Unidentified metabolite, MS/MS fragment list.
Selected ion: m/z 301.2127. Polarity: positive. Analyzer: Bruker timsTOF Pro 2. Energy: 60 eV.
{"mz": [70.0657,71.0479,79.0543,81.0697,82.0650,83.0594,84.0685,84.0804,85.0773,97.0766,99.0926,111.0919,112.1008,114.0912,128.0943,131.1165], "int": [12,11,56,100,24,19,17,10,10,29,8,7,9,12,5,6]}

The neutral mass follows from [M+H]+ as 301.2127 - 1.0073 = 300.2054 Da.
Q: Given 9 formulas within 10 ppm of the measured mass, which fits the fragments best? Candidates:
C15H28N2O4 +1.7 ppm, 97%
C16H24N6 -2.7 ppm, 97%
C13H25FN6O -6.5 ppm, 97%
C15H29ClN4 -8.8 ppm, 94%
Tied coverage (C15H28N2O4 / C16H24N6). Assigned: C15H28N2O4 | +1.7 ppm | RDBE 3
Subformula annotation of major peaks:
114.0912 C6H12NO+, loss of C9H17NO3
97.0766 C5H9N2+, loss of C10H20O4
84.0685 C4H8N2+, loss of C11H21O4
83.0594 C4H7N2+, loss of C11H22O4
82.0650 C5H8N+, loss of C10H21NO4
81.0697 C6H9+, loss of C9H20N2O4
79.0543 C6H7+, loss of C9H22N2O4
71.0479 C4H7O+, loss of C11H22N2O3
70.0657 C4H8N+, loss of C11H21NO4
Substructures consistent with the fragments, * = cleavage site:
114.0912 *CCNC(C*)CCO
97.0766 *CC1CN(*)CCN1
84.0685 *C1CN(*)CCN1
83.0594 *C1CN(*)CCN1
Everything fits 1-[3-(2-hydroxyethyl)piperazin-1-yl]-2-[(oxan-2-yl)methoxy]propan-1-one, C15H28N2O4, SMILES C1CCCC(COC(C)C(=O)N2CCNC(CCO)C2)O1.
